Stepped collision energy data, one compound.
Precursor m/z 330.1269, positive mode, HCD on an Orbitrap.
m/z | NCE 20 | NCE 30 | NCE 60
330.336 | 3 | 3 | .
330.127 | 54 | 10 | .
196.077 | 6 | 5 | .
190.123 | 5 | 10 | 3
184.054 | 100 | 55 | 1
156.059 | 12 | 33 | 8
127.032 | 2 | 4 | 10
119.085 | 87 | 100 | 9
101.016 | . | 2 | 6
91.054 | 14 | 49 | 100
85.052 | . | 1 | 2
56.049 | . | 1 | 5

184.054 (C7H10N3OS+) is most intense at low collision energy but is overtaken by 91.054 (C7H7+) at high collision energy.
{"adduct": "[M+H]+", "fragments": "184.054 C7H10N3OS+, 156.059 C6H10N3S+, 119.085 C9H11+, 91.054 C7H7+", "formula": "C17H19N3O2S", "name": "4-(2-phenylbutanoyl)-1-(1,3-thiazol-2-yl)piperazin-2-one", "smiles": "CCC(C(=O)N1CCN(c2nccs2)C(=O)C1)c1ccccc1"}
